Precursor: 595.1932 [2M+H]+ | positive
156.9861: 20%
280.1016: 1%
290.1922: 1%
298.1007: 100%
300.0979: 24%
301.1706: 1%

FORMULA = C15H17ClFNO2
PRECURSOR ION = C30H35Cl2F2N2O4+
FRAGMENTS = 298.1007 C15H18ClFNO2+
INSTRUMENT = Bruker timsTOF Pro 2
COLLISION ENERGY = 40 eV
CCS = 241.2
